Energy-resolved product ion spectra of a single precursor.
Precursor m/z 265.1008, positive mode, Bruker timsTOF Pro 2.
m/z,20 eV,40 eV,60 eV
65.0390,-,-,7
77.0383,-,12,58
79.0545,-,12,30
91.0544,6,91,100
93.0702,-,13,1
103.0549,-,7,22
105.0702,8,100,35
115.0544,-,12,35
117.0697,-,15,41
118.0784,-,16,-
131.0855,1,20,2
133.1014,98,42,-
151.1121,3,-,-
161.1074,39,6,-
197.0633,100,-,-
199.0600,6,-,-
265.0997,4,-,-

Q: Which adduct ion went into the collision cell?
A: [M+H]+
Q: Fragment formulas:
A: 197.0633 C10H13O2S+; 133.1014 C10H13+; 131.0855 C10H11+; 118.0784 C9H10+; 117.0697 C9H9+; 115.0544 C9H7+; 79.0545 C6H7+; 77.0383 C6H5+
Q: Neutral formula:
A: C13H16N2O2S
Q: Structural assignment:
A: CC(C)(C)c1ccc(S(=O)(=O)n2cccn2)cc1
